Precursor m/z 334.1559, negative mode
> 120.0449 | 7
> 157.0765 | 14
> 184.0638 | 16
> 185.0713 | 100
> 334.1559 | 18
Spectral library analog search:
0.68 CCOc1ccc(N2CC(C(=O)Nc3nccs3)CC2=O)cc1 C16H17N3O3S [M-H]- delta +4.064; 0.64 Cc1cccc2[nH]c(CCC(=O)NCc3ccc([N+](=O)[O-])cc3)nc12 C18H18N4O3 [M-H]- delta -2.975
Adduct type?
[M-H]-
MolecularFormula:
C20H21N3O2
Which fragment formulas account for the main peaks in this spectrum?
185.0713 C11H9N2O-; 184.0638 C11H8N2O-; 157.0765 C10H9N2-; 120.0449 C7H6NO-
Best-matching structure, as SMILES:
C(C)Oc1ccc(N2CC(c3nc4ccc(C)cc4[nH]3)CC2=O)cc1
Instrument:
Orbitrap ID-X
CE:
NCE 30%
